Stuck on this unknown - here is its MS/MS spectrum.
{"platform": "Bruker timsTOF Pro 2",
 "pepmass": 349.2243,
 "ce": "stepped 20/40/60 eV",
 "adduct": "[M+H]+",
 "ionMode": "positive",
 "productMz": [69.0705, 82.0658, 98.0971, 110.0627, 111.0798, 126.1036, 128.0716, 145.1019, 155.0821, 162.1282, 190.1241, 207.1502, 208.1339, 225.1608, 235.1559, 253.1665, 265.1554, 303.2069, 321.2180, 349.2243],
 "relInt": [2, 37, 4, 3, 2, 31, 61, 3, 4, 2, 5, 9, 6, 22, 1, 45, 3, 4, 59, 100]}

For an [M+H]+ ion, the uncharged species has mass 349.2243 - 1.0073 = 348.2170 Da.
For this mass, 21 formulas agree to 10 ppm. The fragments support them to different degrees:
C15H29FN4O4 -0.7 ppm, 75%
C18H28N4O3 +2.5 ppm, 99%
C12H29N8O2P +5.5 ppm, 96%
C11H25FN10O2 +7.0 ppm, 98%
The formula C18H28N4O3 best accounts for the observed fragments, at +2.5 ppm and RDBE 7.
Annotated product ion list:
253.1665 C12H21N4O2+, loss of C6H8O
208.1339 C12H18NO2+, loss of C6H11N3O
190.1241 C12H16NO+, loss of C6H13N3O2
128.0716 C6H10NO2+, loss of C12H19N3O
126.1036 C6H12N3+, loss of C12H17NO3
98.0971 C6H12N+, loss of C12H17N3O3
82.0658 C5H8N+, loss of C13H21N3O3
Result: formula C18H28N4O3, SMILES CC(C)(C)c1cn(C2CC(C(=O)O)CC2NC(=O)C2CCCC2)nn1
